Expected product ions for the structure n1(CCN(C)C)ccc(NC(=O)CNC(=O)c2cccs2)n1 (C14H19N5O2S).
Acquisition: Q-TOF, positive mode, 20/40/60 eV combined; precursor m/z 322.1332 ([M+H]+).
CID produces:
• {70.066, 0.05} = C4H8N+
• {72.082, 0.77} = C4H10N+
• {82.996, 0.02} = C4H3S+
• {110.990, 0.66} = C5H3OS+
• {140.017, 0.05} = C6H6NOS+
• {155.130, 0.41} = C7H15N4+
• {168.012, 0.05} = C7H6NO2S+
• {304.124, 0.02} = C14H18N5OS+
• {322.134, 1.00} = C14H20N5O2S+
Ion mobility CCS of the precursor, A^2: 177.5
